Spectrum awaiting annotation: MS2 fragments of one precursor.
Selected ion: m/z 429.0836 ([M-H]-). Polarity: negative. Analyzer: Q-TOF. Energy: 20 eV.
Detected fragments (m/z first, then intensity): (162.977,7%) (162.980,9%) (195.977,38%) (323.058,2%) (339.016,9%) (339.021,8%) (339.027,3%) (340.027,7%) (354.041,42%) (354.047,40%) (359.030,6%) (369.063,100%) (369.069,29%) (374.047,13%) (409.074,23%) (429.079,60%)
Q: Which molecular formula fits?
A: C19H18ClF3N2O4
Q: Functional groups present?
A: amide, methoxy, benzene ring, pyridine, trifluoromethyl, aryl chloride
Q: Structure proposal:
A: COc1cc2c(cc1OC)CN(C(=O)Cn1cc(C(F)(F)F)cc(Cl)c1=O)CC2
